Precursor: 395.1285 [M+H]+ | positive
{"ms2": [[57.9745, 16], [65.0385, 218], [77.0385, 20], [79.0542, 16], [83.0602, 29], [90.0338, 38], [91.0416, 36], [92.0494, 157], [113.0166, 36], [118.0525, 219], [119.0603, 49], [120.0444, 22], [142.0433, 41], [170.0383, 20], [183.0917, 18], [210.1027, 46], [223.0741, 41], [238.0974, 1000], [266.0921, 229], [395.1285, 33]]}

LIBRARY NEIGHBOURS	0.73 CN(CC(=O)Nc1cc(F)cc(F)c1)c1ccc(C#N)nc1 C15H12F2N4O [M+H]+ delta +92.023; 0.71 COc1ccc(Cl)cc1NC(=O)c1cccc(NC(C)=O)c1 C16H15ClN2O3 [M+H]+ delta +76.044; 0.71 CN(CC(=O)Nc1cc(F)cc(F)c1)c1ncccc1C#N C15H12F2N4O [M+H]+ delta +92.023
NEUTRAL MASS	394.1212
CANDIDATE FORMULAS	C19H18N6O2S (+0.1 ppm), C21H21F3O2S (-0.5 ppm), C15H23FN2O7S (+0.6 ppm); 83 CHNOPSFCl formulas within 5 ppm
FORMULA	C19H18N6O2S
FRAGMENTS	266.0921 C15H12N3O2+; 238.0974 C14H12N3O+; 210.1027 C13H12N3+
RDBE	14
NAME	2-[2-(2H-1,2,3-benzotriazol-2-yl)-4-methylphenoxy]-N-(5-ethyl-1,3,4-thiadiazol-2-yl)acetamide
SMILES	CCc1nnc(NC(=O)COc2ccc(C)cc2-n2nc3ccccc3n2)s1
INSTRUMENT	Orbitrap ID-X, MSn scans merged into one pseudo-MS2
COLLISION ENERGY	NCE 20/30/40/60 merged
